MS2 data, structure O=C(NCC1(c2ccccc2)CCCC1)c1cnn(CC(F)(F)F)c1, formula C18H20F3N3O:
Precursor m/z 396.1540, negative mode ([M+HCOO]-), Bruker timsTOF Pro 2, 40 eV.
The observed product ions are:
89.014[10] = C5HN2-; 109.020[75] = C5H2FN2-; 129.028[96] = C5H3F2N2-; 149.033[100] = C5H4F3N2-; 323.139[2] = C17H18F3N2O-; 330.147[2]; 350.148[68] = C18H19F3N3O-; 351.157[5]
Collision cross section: 189.8
